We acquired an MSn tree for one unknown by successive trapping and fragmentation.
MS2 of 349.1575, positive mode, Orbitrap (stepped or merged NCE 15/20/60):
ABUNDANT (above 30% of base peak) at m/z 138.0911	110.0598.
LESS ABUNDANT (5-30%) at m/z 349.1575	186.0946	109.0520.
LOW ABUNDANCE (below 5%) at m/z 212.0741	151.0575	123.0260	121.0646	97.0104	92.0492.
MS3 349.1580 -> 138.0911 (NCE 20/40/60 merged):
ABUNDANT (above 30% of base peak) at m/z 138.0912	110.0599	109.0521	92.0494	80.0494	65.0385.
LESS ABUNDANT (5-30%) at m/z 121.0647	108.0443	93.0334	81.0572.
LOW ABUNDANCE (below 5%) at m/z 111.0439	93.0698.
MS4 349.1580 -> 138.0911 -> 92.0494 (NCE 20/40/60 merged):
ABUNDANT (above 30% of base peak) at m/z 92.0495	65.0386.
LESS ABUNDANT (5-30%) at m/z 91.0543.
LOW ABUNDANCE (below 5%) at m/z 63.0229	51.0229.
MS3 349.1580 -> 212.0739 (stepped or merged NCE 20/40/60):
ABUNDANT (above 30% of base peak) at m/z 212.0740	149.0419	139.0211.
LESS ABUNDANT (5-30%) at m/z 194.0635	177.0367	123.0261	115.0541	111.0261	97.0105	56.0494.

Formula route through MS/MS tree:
C18H25N2O3S+ -(C10H13NO2S)-> C8H12NO+ -(C2H6O)-> C6H6N+
C18H25N2O3S+ -(C8H11NO)-> C10H14NO2S+
{"adduct": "[M+H]+", "formula": "C18H24N2O3S", "smiles": "CCOc1ccccc1NC(=O)NCCC(CCO)c1cccs1"}
